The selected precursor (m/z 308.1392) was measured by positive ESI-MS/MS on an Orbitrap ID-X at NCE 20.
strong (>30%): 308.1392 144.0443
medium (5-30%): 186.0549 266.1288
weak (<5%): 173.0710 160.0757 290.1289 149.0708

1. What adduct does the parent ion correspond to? [M+H]+
2. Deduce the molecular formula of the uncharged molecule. C18H17N3O2
3. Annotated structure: Cc1cc(C)nc(NC(=O)c2c(-c3ccccc3)noc2C)c1
4. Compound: N-(4,6-dimethylpyridin-2-yl)-5-methyl-3-phenyl-1,2-oxazole-4-carboxamide
